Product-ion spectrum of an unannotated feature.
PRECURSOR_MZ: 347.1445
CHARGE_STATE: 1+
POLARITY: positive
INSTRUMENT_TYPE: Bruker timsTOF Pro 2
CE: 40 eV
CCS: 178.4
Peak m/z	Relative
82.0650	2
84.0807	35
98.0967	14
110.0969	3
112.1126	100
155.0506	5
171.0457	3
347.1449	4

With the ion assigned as [M+H]+, the free molecule has mass 347.1445 - 1.0073 = 346.1372.
Of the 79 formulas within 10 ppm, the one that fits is C15H23FN2O4S (+2.8 ppm, RDBE 5).
Consistent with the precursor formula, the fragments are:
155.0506 C8H8FO2+, loss of C7H16N2O2S
112.1126 C7H14N+, loss of C8H10FNO4S
110.0969 C7H12N+, loss of C8H12FNO4S
98.0967 C6H12N+, loss of C9H12FNO4S
84.0807 C5H10N+, loss of C10H14FNO4S
Product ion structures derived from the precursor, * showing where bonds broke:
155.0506 *c1cc(OC)c(OC)cc1F
112.1126 *CC1CCCN1CC
110.0969 *CC1CCCN1CC
98.0967 *C1CCCN1CC
We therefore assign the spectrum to CCN1CCCC1CNS(=O)(=O)c1cc(OC)c(OC)cc1F, a compound of formula C15H23FN2O4S.
